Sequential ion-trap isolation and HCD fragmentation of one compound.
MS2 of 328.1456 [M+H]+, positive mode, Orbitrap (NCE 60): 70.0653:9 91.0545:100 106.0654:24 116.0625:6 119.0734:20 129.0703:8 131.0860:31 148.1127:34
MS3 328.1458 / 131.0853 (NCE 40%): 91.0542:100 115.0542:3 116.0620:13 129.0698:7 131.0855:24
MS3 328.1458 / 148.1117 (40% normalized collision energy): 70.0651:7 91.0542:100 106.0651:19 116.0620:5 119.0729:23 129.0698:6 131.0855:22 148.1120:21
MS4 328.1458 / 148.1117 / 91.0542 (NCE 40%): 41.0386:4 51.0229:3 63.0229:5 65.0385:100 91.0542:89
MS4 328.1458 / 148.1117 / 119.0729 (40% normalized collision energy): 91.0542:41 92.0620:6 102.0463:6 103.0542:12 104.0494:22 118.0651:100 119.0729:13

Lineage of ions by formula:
C18H19FN3O2+, minus C8H8FN3O2 gives C10H11+
C18H19FN3O2+, minus C8H5FN2O2 gives C10H14N+, minus C3H7N gives C7H7+
C18H19FN3O2+, minus C8H5FN2O2 gives C10H14N+, minus C2H5 gives C8H9N+
{"formula": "C18H18FN3O2", "smiles": "NC(=O)c1cc(NC(=O)NC2(Cc3ccccc3)CC2)ccc1F"}
